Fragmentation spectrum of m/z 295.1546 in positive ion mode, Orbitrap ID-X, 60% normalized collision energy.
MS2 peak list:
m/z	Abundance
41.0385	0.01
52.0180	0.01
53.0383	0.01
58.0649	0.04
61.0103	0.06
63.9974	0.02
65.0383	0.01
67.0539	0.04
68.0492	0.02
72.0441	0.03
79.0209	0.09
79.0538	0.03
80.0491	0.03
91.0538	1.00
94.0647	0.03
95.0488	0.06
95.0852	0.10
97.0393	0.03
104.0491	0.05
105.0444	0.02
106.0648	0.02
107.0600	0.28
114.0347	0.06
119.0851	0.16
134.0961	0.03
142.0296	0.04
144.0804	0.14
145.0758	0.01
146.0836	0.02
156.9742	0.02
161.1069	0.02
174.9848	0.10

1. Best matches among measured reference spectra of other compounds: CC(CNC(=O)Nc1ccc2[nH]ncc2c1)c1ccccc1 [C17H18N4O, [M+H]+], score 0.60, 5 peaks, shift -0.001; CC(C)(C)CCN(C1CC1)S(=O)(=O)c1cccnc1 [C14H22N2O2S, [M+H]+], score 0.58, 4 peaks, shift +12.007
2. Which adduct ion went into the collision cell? [M+H]+
3. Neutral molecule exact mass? 294.1481
4. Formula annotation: C17H18N4O
5. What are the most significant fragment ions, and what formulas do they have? 119.0851 C9H11+; 107.0600 C6H7N2+; 97.0393 C4H5N2O+
6. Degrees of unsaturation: 11
7. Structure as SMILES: CC(c1cnccn1)c1nc(C(C)(C)c2ccccc2)no1
